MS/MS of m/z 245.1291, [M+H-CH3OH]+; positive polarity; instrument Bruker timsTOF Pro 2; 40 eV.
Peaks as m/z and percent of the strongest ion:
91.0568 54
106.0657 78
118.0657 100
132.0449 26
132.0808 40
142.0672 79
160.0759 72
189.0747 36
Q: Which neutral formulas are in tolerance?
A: C15H20N2O3 (+2.3 ppm), C13H25O4P (-3.6 ppm), C10H21ClN6O (+5.4 ppm), C15H23ClF2 (+8.7 ppm); 14 CHNOPSFCl formulas within 10 ppm
Q: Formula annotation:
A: C15H20N2O3
Q: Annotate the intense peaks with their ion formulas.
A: 142.0672 C10H8N+, 118.0657 C8H8N+, 106.0657 C7H8N+
Q: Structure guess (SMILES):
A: CCN1CC(C(=O)Nc2ccccc2COC)CC1=O
Q: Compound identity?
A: 1-ethyl-N-[2-(methoxymethyl)phenyl]-5-oxopyrrolidine-3-carboxamide
